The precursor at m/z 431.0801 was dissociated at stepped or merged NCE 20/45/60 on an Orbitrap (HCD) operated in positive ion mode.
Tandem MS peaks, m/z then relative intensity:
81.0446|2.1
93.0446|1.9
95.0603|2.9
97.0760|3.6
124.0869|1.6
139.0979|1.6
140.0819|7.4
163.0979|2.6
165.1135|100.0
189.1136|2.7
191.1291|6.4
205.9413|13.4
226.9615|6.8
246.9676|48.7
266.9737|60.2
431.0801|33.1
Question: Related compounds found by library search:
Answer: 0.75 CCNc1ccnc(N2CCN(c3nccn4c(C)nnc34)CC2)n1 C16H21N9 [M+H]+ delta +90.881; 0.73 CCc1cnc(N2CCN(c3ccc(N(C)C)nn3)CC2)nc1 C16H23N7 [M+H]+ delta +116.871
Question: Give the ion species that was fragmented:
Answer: [M+H]+
Question: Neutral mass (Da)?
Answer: 430.0728
Question: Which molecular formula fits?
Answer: C16H18BrF3N6
Question: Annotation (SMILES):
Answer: CN(C)c1ccnc(N2CCN(c3ncc(Br)cc3C(F)(F)F)CC2)n1
